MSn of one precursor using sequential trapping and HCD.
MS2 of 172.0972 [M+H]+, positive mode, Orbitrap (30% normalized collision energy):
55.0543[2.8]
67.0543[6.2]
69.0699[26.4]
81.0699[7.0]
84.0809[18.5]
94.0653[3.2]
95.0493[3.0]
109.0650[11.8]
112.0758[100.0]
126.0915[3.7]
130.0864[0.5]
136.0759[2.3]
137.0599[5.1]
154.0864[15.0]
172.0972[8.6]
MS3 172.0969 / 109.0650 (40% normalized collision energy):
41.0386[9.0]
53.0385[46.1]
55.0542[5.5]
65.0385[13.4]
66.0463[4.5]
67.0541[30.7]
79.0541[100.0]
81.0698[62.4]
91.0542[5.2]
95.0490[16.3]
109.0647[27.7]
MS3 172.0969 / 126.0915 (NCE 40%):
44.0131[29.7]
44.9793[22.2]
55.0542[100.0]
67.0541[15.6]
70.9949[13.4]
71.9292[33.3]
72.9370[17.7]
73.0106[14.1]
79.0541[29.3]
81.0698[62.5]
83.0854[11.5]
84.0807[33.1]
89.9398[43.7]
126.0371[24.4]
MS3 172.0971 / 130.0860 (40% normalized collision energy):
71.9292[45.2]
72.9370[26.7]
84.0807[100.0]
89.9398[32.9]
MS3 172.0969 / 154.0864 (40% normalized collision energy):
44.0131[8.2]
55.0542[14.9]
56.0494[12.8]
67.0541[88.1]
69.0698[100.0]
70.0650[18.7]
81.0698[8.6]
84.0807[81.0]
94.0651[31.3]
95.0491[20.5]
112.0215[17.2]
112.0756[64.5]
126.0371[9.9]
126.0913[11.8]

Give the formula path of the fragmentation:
C8H14NO3+, minus CH5NO2 gives C7H9O+
C8H14NO3+, minus CH2O2 gives C7H12NO+
C8H14NO3+, minus C2H2O gives C6H12NO2+
C8H14NO3+, minus H2O gives C8H12NO2+
{"formula": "C8H13NO3", "smiles": "O=C(O)CC1CCCCC(=O)N1", "name": "2-(7-oxoazepan-2-yl)acetic acid"}
